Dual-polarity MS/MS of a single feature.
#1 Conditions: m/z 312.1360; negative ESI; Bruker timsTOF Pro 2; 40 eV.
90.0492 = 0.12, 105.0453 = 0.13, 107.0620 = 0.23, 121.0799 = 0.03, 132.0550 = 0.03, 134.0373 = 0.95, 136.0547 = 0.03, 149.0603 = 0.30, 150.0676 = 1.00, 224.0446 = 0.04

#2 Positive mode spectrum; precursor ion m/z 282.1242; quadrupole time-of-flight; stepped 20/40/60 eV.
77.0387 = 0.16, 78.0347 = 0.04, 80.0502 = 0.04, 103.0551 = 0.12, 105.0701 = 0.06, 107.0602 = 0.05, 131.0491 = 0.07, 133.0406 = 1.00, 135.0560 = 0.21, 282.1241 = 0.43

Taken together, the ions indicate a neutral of 313.1433 from 312.1360 as [M-H]-; 313.1431 from 282.1242 as [M+H-CH3OH]+.
FORMULA	C17H19N3O3
FRAGMENTS	from the [M-H]- precursor, 150.0676 C7H8N3O-, 134.0373 C6H4N3O-, 107.0620 C6H7N2-, 105.0453 C6H5N2-, 90.0492 C7H6-
SMILES	COC(=O)c1cccc(CCNC(=O)c2n[nH]c3c2CCC3)c1
